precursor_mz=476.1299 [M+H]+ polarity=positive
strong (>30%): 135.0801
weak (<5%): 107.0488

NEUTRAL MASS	475.1236
CANDIDATE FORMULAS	C22H25N3O5S2 (-2.0 ppm), C15H22N7O9P (+2.0 ppm), C16H20F6N5O3P (+3.8 ppm); 175 CHNOPSFCl formulas within 5 ppm
FORMULA	C22H25N3O5S2
FRAGMENTS	135.0801 C9H11O+, 107.0488 C7H7O+
RDBE	12
SMILES	CCOc1ccc(CNC(=O)C2CCN(S(=O)(=O)c3ccc4[nH]c(=O)sc4c3)CC2)cc1
NAME	N-[(4-ETHOXYPHENYL)METHYL]-1-[(2-OXO-2,3-DIHYDRO-1,3-BENZOTHIAZOL-6-YL)SULFONYL]PIPERIDINE-4-CARBOXAMIDE
INSTRUMENT	Orbitrap ID-X
COLLISION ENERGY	15% (normalized)
